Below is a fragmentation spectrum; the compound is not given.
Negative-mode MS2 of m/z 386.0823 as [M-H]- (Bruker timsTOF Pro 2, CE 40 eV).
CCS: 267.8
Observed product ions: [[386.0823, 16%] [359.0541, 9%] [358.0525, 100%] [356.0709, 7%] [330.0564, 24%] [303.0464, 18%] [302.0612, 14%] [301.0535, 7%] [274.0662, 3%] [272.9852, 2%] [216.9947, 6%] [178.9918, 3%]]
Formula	C18H17N3O5S
Smiles	O=C(Nc1nc2cc3c(cc2s1)OCCO3)c1coc(C2CCOCC2)n1
